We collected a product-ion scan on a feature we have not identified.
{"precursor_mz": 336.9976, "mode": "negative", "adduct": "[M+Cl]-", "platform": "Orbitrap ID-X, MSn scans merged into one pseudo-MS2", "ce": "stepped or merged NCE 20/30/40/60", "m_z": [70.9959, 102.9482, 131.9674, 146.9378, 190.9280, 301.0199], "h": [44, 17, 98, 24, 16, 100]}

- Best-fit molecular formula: C15H11ClN2OS
- Please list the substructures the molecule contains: amide, benzene ring, thiazole, aryl chloride
- What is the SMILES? Cc1nc(Cl)sc1C(=O)Nc1ccc2ccccc2c1
